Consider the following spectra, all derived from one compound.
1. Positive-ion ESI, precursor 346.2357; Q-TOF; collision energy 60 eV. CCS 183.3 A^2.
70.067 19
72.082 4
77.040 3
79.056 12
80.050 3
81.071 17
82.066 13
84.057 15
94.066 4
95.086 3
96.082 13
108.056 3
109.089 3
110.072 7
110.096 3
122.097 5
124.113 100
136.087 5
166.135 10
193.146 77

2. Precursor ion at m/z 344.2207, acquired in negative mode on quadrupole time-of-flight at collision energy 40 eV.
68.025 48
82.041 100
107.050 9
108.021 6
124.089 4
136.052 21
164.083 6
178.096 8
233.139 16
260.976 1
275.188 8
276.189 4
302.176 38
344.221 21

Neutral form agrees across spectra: 345.2284 from 346.2357 as [M+H]+, 345.2280 from 344.2207 as [M-H]-.
Formula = C17H27N7O
Fragments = from the [M+H]+ precursor, 193.146 C10H17N4+, 124.113 C8H14N+, 84.057 C3H6N3+, 81.071 C6H9+, 70.067 C4H8N+
Smiles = CC(C(=O)Nc1ccnn1C(C)C)N1CCCC(Cn2cncn2)C1
